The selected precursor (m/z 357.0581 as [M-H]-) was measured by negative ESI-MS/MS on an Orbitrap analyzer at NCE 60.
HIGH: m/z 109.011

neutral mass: 358.0655
formula: C17H15ClN4OS
precursor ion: C17H14ClN4OS-
rdbe: 12
smiles: O=C(NCCSc1ccccc1)c1cc(-n2cnnc2)ccc1Cl
